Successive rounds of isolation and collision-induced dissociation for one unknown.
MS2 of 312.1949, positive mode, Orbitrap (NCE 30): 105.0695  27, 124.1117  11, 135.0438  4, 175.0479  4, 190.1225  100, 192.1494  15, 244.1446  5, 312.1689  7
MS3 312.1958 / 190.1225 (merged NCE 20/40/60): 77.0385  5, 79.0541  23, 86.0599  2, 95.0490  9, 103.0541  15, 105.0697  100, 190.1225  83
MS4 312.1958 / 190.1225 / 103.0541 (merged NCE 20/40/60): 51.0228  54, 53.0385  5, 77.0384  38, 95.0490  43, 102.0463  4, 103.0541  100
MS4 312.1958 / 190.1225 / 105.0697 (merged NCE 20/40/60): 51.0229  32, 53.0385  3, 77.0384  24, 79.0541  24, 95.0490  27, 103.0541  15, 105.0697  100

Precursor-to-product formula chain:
C20H26NO2+, minus C8H10O gives C12H16NO+, minus C4H9NO gives C8H7+
C20H26NO2+, minus C8H10O gives C12H16NO+, minus C4H7NO gives C8H9+
1. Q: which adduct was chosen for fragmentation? [M+H]+
2. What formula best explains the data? C20H25NO2
3. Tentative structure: Cc1ccc(OCCCC(=O)NCCc2ccccc2)c(C)c1
4. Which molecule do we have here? 4-(2,4-dimethylphenoxy)-N-(2-phenylethyl)butanamide
